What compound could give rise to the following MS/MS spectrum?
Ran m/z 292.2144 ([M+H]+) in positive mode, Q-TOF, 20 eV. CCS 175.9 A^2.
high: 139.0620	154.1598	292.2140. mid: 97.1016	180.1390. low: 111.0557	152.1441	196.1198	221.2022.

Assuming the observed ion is [M+H]+, M is 292.2144 - 1.0073 = 291.2071 Da.
The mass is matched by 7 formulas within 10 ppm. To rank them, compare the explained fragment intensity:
C15H25N5O +4.2 ppm, 100%
C15H33NS2 +5.8 ppm, 93%
C12H26FN5O2 +0.2 ppm, 51%
C13H30N3O2P -1.5 ppm, 51%
The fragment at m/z 180.1390 argues against C15H33NS2, since only C15H25N5O gives a fit, namely C11H18NO+.
Formula C15H25N5O matches the most product ion signal (+4.2 ppm, 6 rings plus double bonds).
Fragment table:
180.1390 C11H18NO+, loss of C4H8N4
154.1598 C10H20N+, loss of C5H6N4O
139.0620 C5H7N4O+, loss of C10H19N
97.1016 C7H13+, loss of C8H13N5O
Suggested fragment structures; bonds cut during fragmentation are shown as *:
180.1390 *C(=O)N(CC1CCCCC1)C1CC1
154.1598 *N(CC1CCCCC1)C1CC1
139.0620 *C(=O)Nc1nnn(C)c1C
97.1016 *CC1CCCCC1
Conclusion: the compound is C1CCCCC1CN(C(=O)Nc1nnn(C)c1C)C1CC1, formula C15H25N5O.
